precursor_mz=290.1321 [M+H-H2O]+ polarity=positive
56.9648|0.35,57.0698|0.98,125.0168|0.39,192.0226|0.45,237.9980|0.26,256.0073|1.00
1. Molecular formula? C15H21N3O2S
2. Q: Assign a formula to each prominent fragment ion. 192.0226 C8H6N3OS+, 125.0168 C5H5N2S+, 57.0698 C4H9+
3. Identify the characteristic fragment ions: 57.0698 = butyl cation
4. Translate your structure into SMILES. CCCC(CCC)C(=O)Nc1c(C)nc2sccn2c1=O
5. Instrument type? Orbitrap ID-X, MSn scans merged into one pseudo-MS2
6. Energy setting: stepped or merged NCE 20/30/40/60
